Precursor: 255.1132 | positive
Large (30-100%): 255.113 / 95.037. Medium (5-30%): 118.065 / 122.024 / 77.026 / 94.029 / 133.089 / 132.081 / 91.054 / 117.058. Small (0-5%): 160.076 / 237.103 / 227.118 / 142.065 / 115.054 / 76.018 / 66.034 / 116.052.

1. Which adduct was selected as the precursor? [M+H]+
2. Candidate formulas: C15H14N2O2 (+1.6 ppm), C14H19ClO2 (-5.6 ppm), C10H20FO4P (-9.4 ppm); 18 CHNOPSFCl formulas within 10 ppm
3. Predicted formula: C15H14N2O2
4. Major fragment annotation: 133.089 C9H11N+; 132.081 C9H10N+; 122.024 C6H4NO2+; 118.065 C8H8N+; 95.037 C5H5NO+; 94.029 C5H4NO+; 91.054 C7H7+; 77.026 C5H3N+
5. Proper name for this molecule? 4-(3-methyl-2,3-dihydro-1H-indole-1-carbonyl)-1,2-dihydropyridin-2-one
6. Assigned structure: CC1CN(C(=O)c2cc[nH]c(=O)c2)c2ccccc21
7. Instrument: Bruker timsTOF Pro 2
8. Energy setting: 20/40/60 eV combined
9. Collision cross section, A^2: 164.2
